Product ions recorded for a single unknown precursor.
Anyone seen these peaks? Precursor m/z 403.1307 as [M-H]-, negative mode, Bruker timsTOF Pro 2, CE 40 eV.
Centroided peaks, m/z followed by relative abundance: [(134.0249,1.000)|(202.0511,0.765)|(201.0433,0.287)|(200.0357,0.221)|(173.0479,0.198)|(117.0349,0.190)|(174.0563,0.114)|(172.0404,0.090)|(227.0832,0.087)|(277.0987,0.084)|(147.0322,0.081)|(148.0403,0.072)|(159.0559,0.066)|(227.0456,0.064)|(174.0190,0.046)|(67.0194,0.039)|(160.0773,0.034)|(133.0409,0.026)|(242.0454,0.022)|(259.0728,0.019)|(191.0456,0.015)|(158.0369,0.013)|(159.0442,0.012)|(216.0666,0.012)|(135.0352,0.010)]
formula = C23H20N2O5
smiles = CC(NC(=O)COc1cccc(NC(=O)c2ccco2)c1)c1cc2ccccc2o1
